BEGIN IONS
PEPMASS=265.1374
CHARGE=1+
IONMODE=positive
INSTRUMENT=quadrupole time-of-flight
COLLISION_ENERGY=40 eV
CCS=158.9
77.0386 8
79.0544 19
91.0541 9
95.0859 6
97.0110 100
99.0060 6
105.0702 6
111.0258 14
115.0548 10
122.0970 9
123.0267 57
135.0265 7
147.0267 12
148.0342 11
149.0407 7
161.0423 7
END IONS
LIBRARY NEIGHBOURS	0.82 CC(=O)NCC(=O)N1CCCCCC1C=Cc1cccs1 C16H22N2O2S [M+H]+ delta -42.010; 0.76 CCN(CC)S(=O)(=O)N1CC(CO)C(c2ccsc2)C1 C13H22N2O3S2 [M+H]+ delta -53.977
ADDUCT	[M+H]+
NEUTRAL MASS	264.1296
FORMULA	C14H20N2OS
PRECURSOR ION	C14H21N2OS+
FRAGMENTS	123.0267 C7H7S+, 111.0258 C6H7S+, 79.0544 C6H7+
GROUPS	amide, tertiary amine, thiophene
SMILES	NC(=O)CN1CCCCCC1C=Cc1cccs1
